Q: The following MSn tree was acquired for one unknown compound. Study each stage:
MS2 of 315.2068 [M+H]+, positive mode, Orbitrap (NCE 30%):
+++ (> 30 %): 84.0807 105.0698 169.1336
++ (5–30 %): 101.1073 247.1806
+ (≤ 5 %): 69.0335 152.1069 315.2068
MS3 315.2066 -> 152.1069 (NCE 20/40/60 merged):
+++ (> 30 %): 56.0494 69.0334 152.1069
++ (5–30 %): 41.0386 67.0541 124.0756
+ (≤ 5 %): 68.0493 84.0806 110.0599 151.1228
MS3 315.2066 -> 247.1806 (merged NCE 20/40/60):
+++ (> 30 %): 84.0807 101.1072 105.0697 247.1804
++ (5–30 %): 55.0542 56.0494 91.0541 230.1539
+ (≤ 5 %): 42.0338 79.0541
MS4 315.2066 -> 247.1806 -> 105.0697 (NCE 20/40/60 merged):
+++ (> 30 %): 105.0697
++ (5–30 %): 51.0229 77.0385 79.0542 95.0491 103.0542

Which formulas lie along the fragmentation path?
C19H27N2O2+ -(C10H13NO)-> C9H14NO+
C19H27N2O2+ -(C4H4O)-> C15H23N2O+ -(C7H14N2O)-> C8H9+
Give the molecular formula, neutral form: C19H26N2O2
2D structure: CC(CC(=O)N1CCC(NC(=O)C2CC2)CC1)c1ccccc1
